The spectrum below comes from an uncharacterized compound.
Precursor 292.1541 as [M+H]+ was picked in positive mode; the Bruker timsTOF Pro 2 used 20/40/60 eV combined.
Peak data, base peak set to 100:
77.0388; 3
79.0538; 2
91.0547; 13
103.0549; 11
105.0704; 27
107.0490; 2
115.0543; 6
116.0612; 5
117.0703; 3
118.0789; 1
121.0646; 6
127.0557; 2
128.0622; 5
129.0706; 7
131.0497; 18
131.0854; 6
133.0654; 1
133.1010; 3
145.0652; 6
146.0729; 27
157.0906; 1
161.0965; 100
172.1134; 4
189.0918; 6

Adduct [M+H]+ -> M = 292.1541 - 1.0073 = 291.1468 Da
Accurate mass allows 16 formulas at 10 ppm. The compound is C16H21NO4 (-0.8 ppm, 7 rings plus double bonds).
Candidate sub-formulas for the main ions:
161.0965 C11H13O+, loss of C5H9NO3
146.0729 C10H10O+, loss of C6H12NO3
131.0497 C9H7O+, loss of C7H15NO3
105.0704 C8H9+, loss of C8H13NO4
91.0547 C7H7+, loss of C9H15NO4
Spectrum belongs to 2-{1-[1-(3-methoxy-4-methylphenyl)cyclopropyl]-N-methylformamido}propanoic acid (C16H21NO4); structure given as COc1cc(C2(C(=O)N(C)C(C)C(=O)O)CC2)ccc1C.
